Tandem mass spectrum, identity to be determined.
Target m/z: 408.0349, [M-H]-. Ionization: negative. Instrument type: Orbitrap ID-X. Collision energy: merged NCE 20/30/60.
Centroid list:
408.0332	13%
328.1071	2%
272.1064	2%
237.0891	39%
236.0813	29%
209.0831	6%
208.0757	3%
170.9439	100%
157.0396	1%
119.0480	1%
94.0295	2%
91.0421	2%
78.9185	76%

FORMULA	C20H16BrN3O2
SMILES	O=C(NN=Cc1ccncc1)c1ccc(COc2ccccc2Br)cc1
